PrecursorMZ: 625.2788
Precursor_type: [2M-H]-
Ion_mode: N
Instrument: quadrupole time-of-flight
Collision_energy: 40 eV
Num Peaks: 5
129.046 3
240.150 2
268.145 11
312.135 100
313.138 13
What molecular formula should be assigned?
C17H19N3O3
What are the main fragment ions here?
312.135 C17H18N3O3-; 268.145 C16H18N3O-; 129.046 C8H5N2-
Which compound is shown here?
3-[1-(quinoxaline-6-carbonyl)piperidin-3-yl]propanoic acid
What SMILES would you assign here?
O=C(O)CCC1CCCN(C(=O)c2ccc3nccnc3c2)C1
